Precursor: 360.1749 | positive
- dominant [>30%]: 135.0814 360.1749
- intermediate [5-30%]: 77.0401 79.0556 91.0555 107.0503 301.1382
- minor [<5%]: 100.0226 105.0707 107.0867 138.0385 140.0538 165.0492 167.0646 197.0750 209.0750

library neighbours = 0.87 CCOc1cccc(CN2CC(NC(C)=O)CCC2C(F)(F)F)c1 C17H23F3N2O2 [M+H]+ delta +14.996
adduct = [M+H]+
candidate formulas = C16H23F6NO (-2.1 ppm), C19H25N3O2S (+2.4 ppm), C11H29N5O4S2 (+4.3 ppm), C13H28Cl2FN5O (+5.9 ppm), C10H25N5O9 (+6.7 ppm); 64 CHNOPSFCl formulas within 10 ppm
formula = C19H25N3O2S
fragments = 301.1382 C17H21N2OS+; 135.0814 C9H11O+; 107.0503 C7H7O+; 91.0555 C7H7+; 77.0401 C6H5+
groups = amide; tertiary amine; benzene ring; pyrrolidine; thiazole
smiles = CCOc1cccc(CN2CCC(NC(C)=O)(c3nc(C)cs3)C2)c1
instrument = Bruker timsTOF Pro 2
collision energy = 20/40/60 eV combined
ccs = 190.8
